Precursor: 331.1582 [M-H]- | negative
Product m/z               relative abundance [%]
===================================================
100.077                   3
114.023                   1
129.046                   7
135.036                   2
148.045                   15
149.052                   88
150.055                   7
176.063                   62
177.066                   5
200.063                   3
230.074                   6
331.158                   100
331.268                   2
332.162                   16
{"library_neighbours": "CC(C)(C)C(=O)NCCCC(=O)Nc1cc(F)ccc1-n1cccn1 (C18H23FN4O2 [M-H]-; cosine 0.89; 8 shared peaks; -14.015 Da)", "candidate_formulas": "C11H27Cl2FN6 (-1.1 ppm), C17H21FN4O2 (+1.9 ppm), C17H24N4OS (-4.8 ppm), C12H27F2N2O4P (-6.5 ppm), C14H25FN4O2S (-8.3 ppm); 42 CHNOPSFCl formulas within 10 ppm", "formula": "C17H21FN4O2", "name": "N-(2-{[5-fluoro-2-(1H-pyrazol-1-yl)phenyl]carbamoyl}ethyl)-2,2-dimethylpropanamide", "smiles": "Fc1ccc(-n2cccn2)c(NC(=O)CCNC(=O)C(C)(C)C)c1", "instrument": "Bruker timsTOF Pro 2", "collision_energy": "20/40/60 eV combined", "ccs": "179.1"}
